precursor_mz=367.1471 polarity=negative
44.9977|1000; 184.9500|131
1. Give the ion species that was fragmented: [M+HCOO]-
2. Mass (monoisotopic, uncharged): 322.1493
3. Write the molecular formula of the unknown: C17H20F2N2O2
4. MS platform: Orbitrap ID-X
5. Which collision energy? NCE 20
